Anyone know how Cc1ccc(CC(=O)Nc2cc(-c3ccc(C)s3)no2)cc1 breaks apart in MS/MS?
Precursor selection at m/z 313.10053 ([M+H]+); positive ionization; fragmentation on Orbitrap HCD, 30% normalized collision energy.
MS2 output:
# INTENSE
164.01650 181.04312
# MODERATE
105.06971 114.03708 136.02149 138.03708
# FAINT
91.05396 126.03718 139.03245 153.04809 154.03215 170.02700 182.02719
